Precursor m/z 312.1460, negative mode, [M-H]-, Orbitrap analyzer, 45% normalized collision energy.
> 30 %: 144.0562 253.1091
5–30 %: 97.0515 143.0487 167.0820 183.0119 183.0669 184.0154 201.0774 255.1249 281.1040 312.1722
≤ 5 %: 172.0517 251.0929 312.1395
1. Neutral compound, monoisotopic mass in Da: 313.1539
2. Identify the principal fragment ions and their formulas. 255.1249 C14H15N4O-, 253.1091 C14H13N4O-, 144.0562 C8H6N3-
3. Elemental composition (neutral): C16H19N5O2
4. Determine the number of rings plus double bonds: 10
5. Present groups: amide, benzene ring, piperidine
6. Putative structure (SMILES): CNC(=O)C1CCCCN1C(=O)c1cccc(-c2ncn[nH]2)c1
